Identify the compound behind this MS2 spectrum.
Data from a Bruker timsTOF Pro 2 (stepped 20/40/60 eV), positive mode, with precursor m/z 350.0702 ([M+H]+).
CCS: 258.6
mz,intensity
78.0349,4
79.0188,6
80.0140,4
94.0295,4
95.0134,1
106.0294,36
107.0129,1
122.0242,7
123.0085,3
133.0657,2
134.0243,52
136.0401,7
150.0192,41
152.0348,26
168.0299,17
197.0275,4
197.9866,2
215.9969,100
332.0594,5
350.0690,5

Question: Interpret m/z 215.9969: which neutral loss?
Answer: C9H10O
Question: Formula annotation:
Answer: C16H15NO6S
Question: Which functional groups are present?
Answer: carboxylic acid; phenol; aniline nitrogen; sulfonamide; benzene ring
Question: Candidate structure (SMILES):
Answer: O=C(O)c1ccc(NS(=O)(=O)c2ccc3c(c2)CCCO3)cc1O
Question: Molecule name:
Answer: 4-(3,4-dihydro-2H-1-benzopyran-6-sulfonamido)-2-hydroxybenzoic acid
